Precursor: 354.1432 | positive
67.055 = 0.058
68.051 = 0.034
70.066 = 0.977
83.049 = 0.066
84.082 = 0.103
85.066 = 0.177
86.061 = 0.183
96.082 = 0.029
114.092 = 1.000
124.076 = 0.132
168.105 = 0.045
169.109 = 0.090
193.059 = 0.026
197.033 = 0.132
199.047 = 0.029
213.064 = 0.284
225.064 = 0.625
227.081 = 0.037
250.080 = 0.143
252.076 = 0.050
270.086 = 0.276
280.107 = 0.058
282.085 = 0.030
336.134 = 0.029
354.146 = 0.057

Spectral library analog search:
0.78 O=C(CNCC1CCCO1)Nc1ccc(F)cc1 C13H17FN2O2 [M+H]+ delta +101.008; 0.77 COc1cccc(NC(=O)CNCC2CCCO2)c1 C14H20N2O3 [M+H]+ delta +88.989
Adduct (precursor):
[M+H]+
Formulas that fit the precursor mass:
C9H20ClF4N7O (+1.5 ppm), C17H18F3N3O2 (+2.3 ppm), C16H29Cl2NOS (+3.5 ppm); 68 CHNOPSFCl formulas within 10 ppm
Which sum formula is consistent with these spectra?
C17H18F3N3O2
Fragment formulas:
225.064 C11H8F3N2+, 114.092 C6H12NO+, 70.066 C4H8N+
What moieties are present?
lactam; aniline nitrogen; nitrile; benzene ring; trifluoromethyl
Which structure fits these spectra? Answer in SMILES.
C(F)(F)(F)c1cc(NC2CCN(C3CCOCC3)C2=O)ccc1C#N
MS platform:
Bruker timsTOF Pro 2
Collision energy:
40 eV
Collision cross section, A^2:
178.9
